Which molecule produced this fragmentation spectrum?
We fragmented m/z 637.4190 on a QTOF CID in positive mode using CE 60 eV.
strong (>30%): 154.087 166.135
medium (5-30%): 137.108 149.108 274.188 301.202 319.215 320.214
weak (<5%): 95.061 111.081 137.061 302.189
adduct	[2M+H]+
formula	C17H26N4O2
smiles	CC1(C)Cc2[nH]ncc2CN(C(=O)CCC2(C)CCC(=O)N2)C1
